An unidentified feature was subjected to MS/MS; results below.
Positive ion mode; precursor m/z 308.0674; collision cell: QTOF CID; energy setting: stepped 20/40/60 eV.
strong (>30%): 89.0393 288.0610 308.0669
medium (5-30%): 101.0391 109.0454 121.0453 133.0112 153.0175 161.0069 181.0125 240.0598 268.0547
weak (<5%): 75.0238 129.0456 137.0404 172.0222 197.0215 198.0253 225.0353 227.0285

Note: [M+H]+ assumed; M = 308.0674 - 1.0073 = 307.0601 Da.
formula_candidates=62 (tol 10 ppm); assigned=C14H11F2N3OS; error=+3.4 ppm; rdbe=10
So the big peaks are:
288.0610 C14H11FN3OS+, loss of hydrogen fluoride (FH)
268.0547 C14H10N3OS+, loss of F2H2
161.0069 C9H5OS+, loss of C5H7F2N3
Structure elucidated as Cn1cc(-c2nc(-c3ccccc3OC(F)F)cs2)cn1; its formula is C14H11F2N3OS.
